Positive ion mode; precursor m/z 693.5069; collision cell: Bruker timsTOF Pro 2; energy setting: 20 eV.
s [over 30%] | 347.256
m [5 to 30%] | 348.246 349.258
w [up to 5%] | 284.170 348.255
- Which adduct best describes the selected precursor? [2M+H]+
- Elemental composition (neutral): C18H30N6O
